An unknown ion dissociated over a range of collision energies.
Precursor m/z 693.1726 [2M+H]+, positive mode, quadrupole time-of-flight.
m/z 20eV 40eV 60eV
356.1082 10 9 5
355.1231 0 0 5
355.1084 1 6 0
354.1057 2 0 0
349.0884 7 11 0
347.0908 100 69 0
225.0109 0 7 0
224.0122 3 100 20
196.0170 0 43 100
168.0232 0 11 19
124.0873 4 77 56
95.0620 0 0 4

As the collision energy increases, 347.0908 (C16H16ClN4O3+) gives way to 196.0170 (C9H7ClNO2+) as the dominant ion.
Fragments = 347.0908 C16H16ClN4O3+; 224.0122 C10H7ClNO3+; 196.0170 C9H7ClNO2+; 124.0873 C6H10N3+
Formula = C16H15ClN4O3
Smiles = O=C(CN1C(=O)COc2ccc(Cl)cc21)N1CCc2cn[nH]c2C1
